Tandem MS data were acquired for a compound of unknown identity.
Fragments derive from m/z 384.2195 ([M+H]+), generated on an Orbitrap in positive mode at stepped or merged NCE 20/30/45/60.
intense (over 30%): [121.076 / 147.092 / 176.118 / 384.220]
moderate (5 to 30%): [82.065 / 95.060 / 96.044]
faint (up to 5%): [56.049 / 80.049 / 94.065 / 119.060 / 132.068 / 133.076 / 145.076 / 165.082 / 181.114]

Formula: C21H26FN5O. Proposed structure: CN1CCCN(C(=O)CN2CCN(c3ccccn3)CC2)c2ccc(F)cc21.
